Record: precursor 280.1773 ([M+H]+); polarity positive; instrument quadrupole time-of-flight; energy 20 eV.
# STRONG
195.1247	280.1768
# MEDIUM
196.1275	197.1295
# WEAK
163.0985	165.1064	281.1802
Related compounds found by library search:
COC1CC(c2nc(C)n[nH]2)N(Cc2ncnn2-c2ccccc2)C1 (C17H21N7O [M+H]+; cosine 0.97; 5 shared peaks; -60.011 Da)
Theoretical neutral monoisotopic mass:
279.1695
Formula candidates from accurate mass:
C13H21N5O2 (+1.8 ppm), C13H29NOS2 (+3.5 ppm), C11H26N3O3P (-4.1 ppm), C12H26ClN3O2 (-4.8 ppm); 7 CHNOPSFCl formulas within 10 ppm
Best-fit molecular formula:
C13H21N5O2
Report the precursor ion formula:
C13H22N5O2+
Note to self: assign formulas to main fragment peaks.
197.1295 C10H17N2O2+; 195.1247 C9H15N4O+; 163.0985 C8H11N4+
2D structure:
[nH]1nc(C)nc1C1CC(OC)CN1CC(=O)NC1CC1
